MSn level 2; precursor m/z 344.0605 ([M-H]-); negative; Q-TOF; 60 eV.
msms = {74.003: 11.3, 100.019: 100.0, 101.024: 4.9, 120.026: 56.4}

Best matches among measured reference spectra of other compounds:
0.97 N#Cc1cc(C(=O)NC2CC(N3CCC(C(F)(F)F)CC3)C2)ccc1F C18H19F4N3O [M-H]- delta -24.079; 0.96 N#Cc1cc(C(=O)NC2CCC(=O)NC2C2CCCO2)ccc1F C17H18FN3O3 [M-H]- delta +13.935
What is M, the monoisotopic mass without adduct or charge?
345.0680
Formulas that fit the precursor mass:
C10H21ClN3O4PS (-0.3 ppm), C17H13ClFN3O2 (-0.7 ppm), C12H16ClN5O3S (+4.5 ppm), C15H12FN5O2S (-5.2 ppm), C9H13F6NO6 (+8.9 ppm); 93 CHNOPSFCl formulas within 10 ppm
What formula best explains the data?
C17H13ClFN3O2
Assign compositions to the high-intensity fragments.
120.026 C7H3FN-, 100.019 C7H2N-
Sum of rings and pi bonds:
12
Which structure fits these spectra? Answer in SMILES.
c1cc(F)c(C#N)cc1C(=O)NC(C)(C(N)=O)c1cccc(Cl)c1
